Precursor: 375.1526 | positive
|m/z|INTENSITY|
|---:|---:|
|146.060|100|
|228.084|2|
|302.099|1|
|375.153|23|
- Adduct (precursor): [M+H]+
- Give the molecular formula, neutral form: C20H20F2N2O3
- Product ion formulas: 146.060 C9H8NO+
- The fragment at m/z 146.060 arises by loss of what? C11H13F2NO2
- Structure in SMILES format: COc1ccc(CN2CCOC(c3cccc(OC(F)F)c3)C2)cc1C#N
- Which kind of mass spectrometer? Bruker timsTOF Pro 2
- Collision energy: 20 eV
- CCS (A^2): 196.2
